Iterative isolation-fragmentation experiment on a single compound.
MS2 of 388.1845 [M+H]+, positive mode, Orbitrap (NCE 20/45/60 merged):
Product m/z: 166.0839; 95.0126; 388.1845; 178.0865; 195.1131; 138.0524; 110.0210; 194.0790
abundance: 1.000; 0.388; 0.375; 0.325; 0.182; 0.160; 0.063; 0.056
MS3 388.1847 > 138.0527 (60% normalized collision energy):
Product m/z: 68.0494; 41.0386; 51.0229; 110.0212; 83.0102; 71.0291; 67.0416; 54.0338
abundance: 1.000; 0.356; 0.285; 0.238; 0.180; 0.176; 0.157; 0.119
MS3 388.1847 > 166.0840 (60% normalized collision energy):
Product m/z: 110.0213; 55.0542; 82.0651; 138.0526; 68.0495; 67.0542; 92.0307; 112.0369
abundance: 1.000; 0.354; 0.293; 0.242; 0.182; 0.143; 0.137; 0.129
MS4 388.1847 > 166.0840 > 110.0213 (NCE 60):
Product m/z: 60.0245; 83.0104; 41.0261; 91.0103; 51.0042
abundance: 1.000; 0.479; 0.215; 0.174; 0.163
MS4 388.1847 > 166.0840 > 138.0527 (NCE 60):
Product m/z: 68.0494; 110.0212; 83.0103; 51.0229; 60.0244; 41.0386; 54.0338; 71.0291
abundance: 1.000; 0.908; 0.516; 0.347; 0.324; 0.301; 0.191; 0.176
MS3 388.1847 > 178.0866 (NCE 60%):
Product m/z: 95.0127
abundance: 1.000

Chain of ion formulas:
C18H25F3N3O3+ -(C13H18N2O3)-> C5H7F3N+
C18H25F3N3O3+ -(C11H14N2O3)-> C7H11F3N+ -(C4H8)-> C3H3F3N+
C18H25F3N3O3+ -(C11H14N2O3)-> C7H11F3N+ -(C2H4)-> C5H7F3N+
C18H25F3N3O3+ -(C8H13F3N2O)-> C10H12NO2+
- Which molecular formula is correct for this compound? C18H24F3N3O3
- What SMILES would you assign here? O=C(NC1CCN(C(=O)c2ccco2)CC1)C1CCCN(CC(F)(F)F)C1
